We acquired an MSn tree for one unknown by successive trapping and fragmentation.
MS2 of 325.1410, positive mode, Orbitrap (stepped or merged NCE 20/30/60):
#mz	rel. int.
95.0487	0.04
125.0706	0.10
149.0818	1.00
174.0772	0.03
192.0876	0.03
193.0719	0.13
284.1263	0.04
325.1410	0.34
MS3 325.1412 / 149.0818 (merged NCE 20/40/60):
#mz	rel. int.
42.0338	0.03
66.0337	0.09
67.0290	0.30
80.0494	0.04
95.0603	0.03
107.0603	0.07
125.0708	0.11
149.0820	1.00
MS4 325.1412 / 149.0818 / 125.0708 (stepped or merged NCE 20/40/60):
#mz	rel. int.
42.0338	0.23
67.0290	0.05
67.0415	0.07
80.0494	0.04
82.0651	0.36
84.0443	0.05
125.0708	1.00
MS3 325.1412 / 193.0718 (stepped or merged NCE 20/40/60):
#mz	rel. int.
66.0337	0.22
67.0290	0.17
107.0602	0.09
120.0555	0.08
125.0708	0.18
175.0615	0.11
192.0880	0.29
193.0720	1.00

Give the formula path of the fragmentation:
C16H17N6O2+, minus C9H8N2O2 gives C7H9N4+
adduct	[M+H]+
formula	C16H16N6O2
smiles	COc1cccc(C=NNC(=O)c2nc3nc(C)cc(C)n3n2)c1
name	N'-(3-methoxybenzylidene)-5,7-dimethyl[1,2,4]triazolo[1,5-a]pyrimidine-2-carbohydrazide
